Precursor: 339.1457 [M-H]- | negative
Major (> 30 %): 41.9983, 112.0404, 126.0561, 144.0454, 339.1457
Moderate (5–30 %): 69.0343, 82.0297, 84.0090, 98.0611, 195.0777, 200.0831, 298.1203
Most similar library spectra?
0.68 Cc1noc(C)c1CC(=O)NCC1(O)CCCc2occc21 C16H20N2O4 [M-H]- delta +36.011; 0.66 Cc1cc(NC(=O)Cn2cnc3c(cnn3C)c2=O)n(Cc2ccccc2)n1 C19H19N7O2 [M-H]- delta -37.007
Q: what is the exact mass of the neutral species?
340.1535
Formulas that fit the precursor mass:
C18H28O2S2 (-0.3 ppm), C18H20N4O3 (-1.7 ppm), C15H26F2O4S (+2.9 ppm), C11H26ClN6O2P (-4.0 ppm), C13H23F3N4OS (-4.4 ppm); 27 CHNOPSFCl formulas within 5 ppm
Deduce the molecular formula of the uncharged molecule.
C18H20N4O3
Composition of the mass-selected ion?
C18H19N4O3-
Any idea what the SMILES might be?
Cc1noc(C)c1CC(=O)NCC(O)c1ccc(-n2cccn2)cc1
MS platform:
Orbitrap ID-X, MSn scans merged into one pseudo-MS2
Energy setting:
NCE 20/30/40/60 merged
